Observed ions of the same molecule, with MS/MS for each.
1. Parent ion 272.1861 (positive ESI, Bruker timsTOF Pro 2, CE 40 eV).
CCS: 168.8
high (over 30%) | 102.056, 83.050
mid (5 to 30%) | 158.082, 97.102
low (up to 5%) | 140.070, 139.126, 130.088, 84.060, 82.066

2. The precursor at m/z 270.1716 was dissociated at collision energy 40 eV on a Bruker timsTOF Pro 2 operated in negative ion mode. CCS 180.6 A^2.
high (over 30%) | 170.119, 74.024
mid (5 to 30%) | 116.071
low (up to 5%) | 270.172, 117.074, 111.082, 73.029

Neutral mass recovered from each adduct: 271.1788 from 272.1861 as [M+H]+, 271.1789 from 270.1716 as [M-H]-.
{"formula": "C14H25NO4", "fragments": "from the [M-H]- precursor, 170.119 C9H16NO2-; 116.071 C5H10NO2-; 111.082 C7H11O-; 74.024 C2H4NO2-; 73.029 C3H5O2-", "smiles": "CC1CCC(OCC(=O)NC(C)C(C)C(=O)O)CC1"}
